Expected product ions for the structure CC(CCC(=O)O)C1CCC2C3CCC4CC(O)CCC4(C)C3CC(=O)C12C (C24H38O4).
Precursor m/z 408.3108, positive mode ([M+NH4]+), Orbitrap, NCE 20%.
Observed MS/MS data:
107.0851 6
109.1007 11
125.0956 6
155.1063 7
173.1168 7
309.2577 73
337.2525 18
355.2628 78
373.2738 100
391.2844 28
